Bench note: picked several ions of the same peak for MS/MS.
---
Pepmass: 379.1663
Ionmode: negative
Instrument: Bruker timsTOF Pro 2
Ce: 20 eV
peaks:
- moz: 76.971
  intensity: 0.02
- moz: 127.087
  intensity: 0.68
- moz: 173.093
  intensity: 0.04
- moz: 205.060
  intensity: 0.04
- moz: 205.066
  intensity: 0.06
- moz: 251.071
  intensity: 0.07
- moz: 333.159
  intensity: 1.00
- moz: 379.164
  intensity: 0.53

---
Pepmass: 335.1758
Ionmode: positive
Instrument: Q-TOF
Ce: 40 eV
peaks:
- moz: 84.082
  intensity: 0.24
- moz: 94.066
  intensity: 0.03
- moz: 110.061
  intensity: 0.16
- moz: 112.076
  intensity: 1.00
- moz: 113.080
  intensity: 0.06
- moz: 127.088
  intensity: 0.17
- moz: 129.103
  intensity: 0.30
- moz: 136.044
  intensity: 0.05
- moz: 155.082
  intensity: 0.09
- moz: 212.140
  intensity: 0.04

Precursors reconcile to 334.1681 from 379.1663 as [M+HCOO]-; 334.1685 from 335.1758 as [M+H]+.
{"formula": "C13H26N4O4S", "fragments": "from the [M+H]+ precursor, 129.103 C6H13N2O+; 127.088 C6H11N2O+; 112.076 C6H10NO+; 110.061 C6H8NO+; 84.082 C5H10N+", "smiles": "CCN(CCCNC(=O)N1CCC(C(N)=O)CC1)S(C)(=O)=O"}
